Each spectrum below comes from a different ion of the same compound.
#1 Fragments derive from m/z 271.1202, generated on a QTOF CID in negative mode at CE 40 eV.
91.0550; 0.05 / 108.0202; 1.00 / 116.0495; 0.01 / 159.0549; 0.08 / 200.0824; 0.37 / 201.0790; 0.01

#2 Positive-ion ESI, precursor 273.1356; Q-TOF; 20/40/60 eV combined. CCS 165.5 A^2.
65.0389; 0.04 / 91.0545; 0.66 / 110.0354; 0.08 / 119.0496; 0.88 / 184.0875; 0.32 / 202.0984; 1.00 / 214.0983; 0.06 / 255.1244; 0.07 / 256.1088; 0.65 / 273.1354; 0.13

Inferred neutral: 272.1275 from 271.1202 as [M-H]-; 272.1283 from 273.1356 as [M+H]+
Formula: C14H16N4O2
Fragments: from the [M+H]+ precursor, 256.1088 C14H14N3O2+; 202.0984 C11H12N3O+; 184.0875 C11H10N3+; 119.0496 C8H7O+; 91.0545 C7H7+
Smiles: Cc1ccc(C(=O)Nc2ccn(CCC(N)=O)n2)cc1
